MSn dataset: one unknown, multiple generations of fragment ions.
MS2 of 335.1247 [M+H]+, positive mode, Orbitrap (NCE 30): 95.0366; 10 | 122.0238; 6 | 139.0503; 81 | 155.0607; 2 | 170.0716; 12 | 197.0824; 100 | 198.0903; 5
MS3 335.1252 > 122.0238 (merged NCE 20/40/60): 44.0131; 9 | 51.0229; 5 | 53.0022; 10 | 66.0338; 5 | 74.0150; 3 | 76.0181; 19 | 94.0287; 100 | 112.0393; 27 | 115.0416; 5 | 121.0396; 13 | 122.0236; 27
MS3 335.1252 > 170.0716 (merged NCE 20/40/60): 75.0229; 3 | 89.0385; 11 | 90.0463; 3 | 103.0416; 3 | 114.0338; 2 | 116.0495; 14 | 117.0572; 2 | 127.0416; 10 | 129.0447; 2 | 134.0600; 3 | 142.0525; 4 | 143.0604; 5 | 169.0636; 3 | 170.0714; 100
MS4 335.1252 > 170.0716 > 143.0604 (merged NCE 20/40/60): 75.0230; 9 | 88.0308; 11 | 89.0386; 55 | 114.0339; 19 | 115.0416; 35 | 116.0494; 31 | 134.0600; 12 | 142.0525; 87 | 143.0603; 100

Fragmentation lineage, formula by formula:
C17H15N6O2+ -(C11H11N5)-> C6H4NO2+
1. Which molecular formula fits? C17H14N6O2
2. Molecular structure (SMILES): c1cccc(-c2nn(C)c3n[nH]c(NC(=O)c4cncc(O)c4)c23)c1
